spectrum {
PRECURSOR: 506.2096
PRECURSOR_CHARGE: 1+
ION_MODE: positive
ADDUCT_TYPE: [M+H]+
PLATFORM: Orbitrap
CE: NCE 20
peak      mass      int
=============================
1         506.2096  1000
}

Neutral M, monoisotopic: 505.2026
Possible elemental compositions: C29H24FN7O (-0.6 ppm), C18H35ClF2N5O5P (-1.8 ppm), C21H37ClN5O3PS (-4.0 ppm), C18H40N3O7PS2 (-4.4 ppm); 144 CHNOPSFCl formulas within 5 ppm
So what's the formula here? C29H24FN7O
Elemental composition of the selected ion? C29H25FN7O+
